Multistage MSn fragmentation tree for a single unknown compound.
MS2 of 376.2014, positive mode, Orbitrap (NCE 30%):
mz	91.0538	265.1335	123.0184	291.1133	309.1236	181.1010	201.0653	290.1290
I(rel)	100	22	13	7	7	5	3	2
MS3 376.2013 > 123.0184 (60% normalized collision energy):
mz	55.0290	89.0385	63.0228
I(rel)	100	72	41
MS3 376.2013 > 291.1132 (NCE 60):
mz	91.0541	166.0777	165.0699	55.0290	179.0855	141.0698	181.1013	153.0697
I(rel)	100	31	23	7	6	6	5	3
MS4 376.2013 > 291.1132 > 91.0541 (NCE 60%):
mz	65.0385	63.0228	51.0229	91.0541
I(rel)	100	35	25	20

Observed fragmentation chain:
C23H26N3O2+ -(C5H11N)-> C18H15N2O2+ -(C11H8N2O2)-> C7H7+
Fragmented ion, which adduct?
[M+H]+
Formula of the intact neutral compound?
C23H25N3O2
Any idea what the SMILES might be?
O=C(NC1CCCC1)c1cn(Cc2ccccc2)nc1OCc1ccccc1
